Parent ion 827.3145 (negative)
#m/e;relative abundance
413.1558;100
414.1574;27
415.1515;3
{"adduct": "[2M-H]-", "formula": "C22H26N2O4S", "instrument": "Bruker timsTOF Pro 2", "collision_energy": "40 eV", "ccs": "270.8"}
